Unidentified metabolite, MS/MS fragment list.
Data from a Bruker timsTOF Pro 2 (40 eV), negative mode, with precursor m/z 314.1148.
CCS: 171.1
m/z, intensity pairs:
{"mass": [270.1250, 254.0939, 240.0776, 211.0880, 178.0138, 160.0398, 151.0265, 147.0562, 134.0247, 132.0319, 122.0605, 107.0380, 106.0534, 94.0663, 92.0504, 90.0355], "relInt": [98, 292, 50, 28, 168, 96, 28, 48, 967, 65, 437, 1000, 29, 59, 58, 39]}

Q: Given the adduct [M-H]-, what is the neutral mass? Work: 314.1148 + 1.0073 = 315.1221 Da.
The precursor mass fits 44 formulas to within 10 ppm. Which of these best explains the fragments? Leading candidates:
C16H17N3O4 +0.5 ppm, 100%
C9H17N9O2S -1.6 ppm, 100%
C12H13N9O2 +9.1 ppm, 100%
Candidates C16H17N3O4 and C12H13N9O2 explain the spectrum equally; C16H17N3O4 is correct (+0.5 ppm, RDBE 10).
Annotated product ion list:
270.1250 C15H16N3O2-, loss of carbon dioxide (CO2)
254.0939 C14H12N3O2-, loss of C2H4O2
178.0138 C8H4NO4-, loss of C8H12N2
160.0398 C9H6NO2-, loss of C7H10N2O2
134.0247 C7H4NO2-, loss of C9H12N2O2
122.0605 C7H8NO-, loss of C9H8N2O3
107.0380 C6H5NO-, loss of C10H11N2O3
Structural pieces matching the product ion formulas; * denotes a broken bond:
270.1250 *c1ccc(NC(=O)C2CC2c2cnn(C)c2)cc1OC
178.0138 *Oc1cc(NC(*)=O)ccc1C(=O)O
134.0247 *Nc1ccc(C(=O)O)c(*)c1
122.0605 *Nc1ccc(*)c(OC)c1
Confirmed: COc1cc(NC(=O)C2CC2c2cnn(C)c2)ccc1C(=O)O (C16H17N3O4).
